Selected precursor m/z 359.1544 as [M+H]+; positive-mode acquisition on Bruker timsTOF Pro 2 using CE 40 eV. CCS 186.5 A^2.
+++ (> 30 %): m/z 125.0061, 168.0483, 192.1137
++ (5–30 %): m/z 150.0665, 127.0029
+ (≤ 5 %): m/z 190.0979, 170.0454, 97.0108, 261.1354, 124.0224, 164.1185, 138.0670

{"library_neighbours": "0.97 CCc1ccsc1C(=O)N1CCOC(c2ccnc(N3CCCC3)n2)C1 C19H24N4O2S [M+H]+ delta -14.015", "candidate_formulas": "C18H19F5N2 (+0.8 ppm), C15H23FN4O3S (-1.0 ppm), C16H16F2N8 (+1.5 ppm), C18H22N4O2S (+2.2 ppm), C18H19FN4O3 (+8.4 ppm); 77 CHNOPSFCl formulas within 10 ppm", "formula": "C18H22N4O2S", "precursor_ion": "C18H23N4O2S+", "groups": "amide; morpholine; pyrrolidine; thiophene; pyrimidine", "smiles": "Cc1ccc(C(=O)N2CCOC(c3ccnc(N4CCCC4)n3)C2)s1"}
